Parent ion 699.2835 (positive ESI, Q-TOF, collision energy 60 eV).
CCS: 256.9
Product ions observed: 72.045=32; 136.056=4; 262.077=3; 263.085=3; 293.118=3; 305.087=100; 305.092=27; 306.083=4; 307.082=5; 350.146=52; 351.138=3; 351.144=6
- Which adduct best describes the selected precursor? [2M+H]+
- Which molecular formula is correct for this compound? C16H20FN5OS
- Structure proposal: CN(C)C(=O)N1CCN(c2nnc(Cc3ccccc3F)s2)CC1
